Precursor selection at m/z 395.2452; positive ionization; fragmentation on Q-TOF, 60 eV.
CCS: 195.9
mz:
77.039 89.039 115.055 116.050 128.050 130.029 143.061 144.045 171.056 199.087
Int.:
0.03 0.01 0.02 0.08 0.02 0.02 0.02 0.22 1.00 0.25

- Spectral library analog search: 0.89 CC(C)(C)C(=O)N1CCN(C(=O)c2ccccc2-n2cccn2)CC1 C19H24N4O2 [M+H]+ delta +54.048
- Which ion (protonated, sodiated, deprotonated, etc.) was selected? [M+H]+
- Which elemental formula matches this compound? C23H30N4O2
- What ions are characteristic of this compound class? 77.039 = phenyl
- Translate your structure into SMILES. CCn1ncc(C(=O)N2CCN(C(C)=O)C3(CCCCC3)C2)c1-c1ccccc1
- Chemical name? 1-[4-(1-ethyl-5-phenyl-1H-pyrazole-4-carbonyl)-1,4-diazaspiro[5.5]undecan-1-yl]ethan-1-one
